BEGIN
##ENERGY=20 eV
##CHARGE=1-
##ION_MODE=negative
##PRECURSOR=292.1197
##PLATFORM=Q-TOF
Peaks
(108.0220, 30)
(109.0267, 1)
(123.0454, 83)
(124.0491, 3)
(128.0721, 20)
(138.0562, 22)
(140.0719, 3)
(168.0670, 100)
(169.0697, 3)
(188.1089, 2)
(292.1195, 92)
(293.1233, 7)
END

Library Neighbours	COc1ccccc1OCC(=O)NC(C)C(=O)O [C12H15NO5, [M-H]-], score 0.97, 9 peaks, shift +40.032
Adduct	[M-H]-
Formula	C15H19NO5
Fragments	168.0670 C8H10NO3-, 138.0562 C7H8NO2-, 128.0721 C6H10NO2-, 123.0454 C7H7O2-, 108.0220 C6H4O2-
Name	1-[2-(2-methoxyphenoxy)acetamido]cyclopentane-1-carboxylic acid
Smiles	COc1ccccc1OCC(=O)NC1(C(=O)O)CCCC1
